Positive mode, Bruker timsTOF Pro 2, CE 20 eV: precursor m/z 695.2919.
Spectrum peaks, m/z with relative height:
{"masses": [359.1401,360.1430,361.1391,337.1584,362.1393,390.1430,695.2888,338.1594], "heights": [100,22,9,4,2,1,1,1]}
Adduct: [2M+Na]+
Formula: C17H24N2O3S
Precursor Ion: C34H48N4NaO6S2+
